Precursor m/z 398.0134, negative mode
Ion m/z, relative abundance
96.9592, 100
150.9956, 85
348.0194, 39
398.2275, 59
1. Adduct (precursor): [M+Cl]-
2. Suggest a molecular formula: C16H14ClN3O3S
3. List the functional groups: amide; methoxy; benzene ring; thiophene; pyrimidine; aryl chloride
4. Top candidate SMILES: COc1cc(Cl)ccc1C(=O)NCCn1cnc2ccsc2c1=O
5. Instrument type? Orbitrap ID-X
6. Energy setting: stepped or merged NCE 15/20/60
